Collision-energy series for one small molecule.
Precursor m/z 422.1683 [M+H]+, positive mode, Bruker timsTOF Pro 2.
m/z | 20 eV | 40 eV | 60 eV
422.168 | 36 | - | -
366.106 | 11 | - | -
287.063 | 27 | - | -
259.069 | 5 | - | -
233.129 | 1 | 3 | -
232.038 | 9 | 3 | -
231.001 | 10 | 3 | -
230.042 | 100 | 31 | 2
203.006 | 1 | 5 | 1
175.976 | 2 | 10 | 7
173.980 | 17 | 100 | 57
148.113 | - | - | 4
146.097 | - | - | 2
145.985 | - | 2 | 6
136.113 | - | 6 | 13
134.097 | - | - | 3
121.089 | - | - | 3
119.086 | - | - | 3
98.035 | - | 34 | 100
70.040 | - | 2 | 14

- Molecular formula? C19H27N5O2S2
- Putative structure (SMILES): Cc1cc(C)c(NC(=O)CNC(=O)CSc2nnc(NC(C)(C)C)s2)c(C)c1
